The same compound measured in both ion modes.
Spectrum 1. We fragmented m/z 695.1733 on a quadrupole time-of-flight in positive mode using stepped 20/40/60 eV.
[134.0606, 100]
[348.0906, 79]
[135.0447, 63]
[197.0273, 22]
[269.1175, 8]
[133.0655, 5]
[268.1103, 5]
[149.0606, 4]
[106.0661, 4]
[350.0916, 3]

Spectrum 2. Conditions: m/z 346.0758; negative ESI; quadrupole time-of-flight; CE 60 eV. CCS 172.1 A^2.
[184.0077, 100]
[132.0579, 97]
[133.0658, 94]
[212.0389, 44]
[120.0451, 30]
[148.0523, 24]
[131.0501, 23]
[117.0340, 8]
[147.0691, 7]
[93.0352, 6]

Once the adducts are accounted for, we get 347.0830 from 695.1733 as [2M+H]+, 347.0831 from 346.0758 as [M-H]-.
What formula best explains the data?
C17H17NO5S
Exercise: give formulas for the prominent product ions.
from the [M-H]- precursor, 212.0389 C9H10NO3S-, 184.0077 C7H6NO3S-, 133.0658 C9H9O-, 132.0579 C9H8O-, 120.0451 C7H6NO-
Assigned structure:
O=C(O)c1cccc(CNS(=O)(=O)c2ccc3c(c2)CCCO3)c1
